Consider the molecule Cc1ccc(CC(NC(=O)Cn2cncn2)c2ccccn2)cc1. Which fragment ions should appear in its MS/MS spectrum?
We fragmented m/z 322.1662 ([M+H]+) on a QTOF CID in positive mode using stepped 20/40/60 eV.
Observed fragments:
196.113 → 1.00
181.089 → 0.51
322.167 → 0.51
180.082 → 0.35
253.134 → 0.27
148.064 → 0.26
119.061 → 0.16
194.097 → 0.11
78.034 → 0.05
107.060 → 0.04
105.070 → 0.03
131.062 → 0.03
167.073 → 0.03
110.035 → 0.03
91.054 → 0.03
213.139 → 0.03
117.057 → 0.02
